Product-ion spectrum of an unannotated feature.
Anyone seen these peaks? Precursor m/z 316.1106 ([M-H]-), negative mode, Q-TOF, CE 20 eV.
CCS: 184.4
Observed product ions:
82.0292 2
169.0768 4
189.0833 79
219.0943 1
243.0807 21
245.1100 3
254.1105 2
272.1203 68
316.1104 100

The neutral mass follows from [M-H]- as 316.1106 + 1.0073 = 317.1179 Da.
Elemental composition C16H16FN3O3 (+1.0 ppm, RDBE 10), picked from 50 formulas within 10 ppm.
Fragments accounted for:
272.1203 C15H15FN3O-, loss of carbon dioxide (CO2)
189.0833 C11H10FN2-, loss of C5H5NO3
169.0768 C11H9N2-, loss of C5H6FNO3
Bond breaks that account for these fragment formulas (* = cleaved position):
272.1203 *C1(NC(=O)c2ccc(-n3nc(C)cc3C)c(F)c2)CC1
189.0833 *c1ccc(-n2nc(C)cc2C)c(F)c1
169.0768 *c1ccc(-n2nc(C)cc2C)c(*)c1
Hit: 1-[4-(3,5-dimethyl-1H-pyrazol-1-yl)-3-fluorobenzamido]cyclopropane-1-carboxylic acid, C16H16FN3O3, C1(NC(=O)c2ccc(-n3nc(C)cc3C)c(F)c2)(C(=O)O)CC1
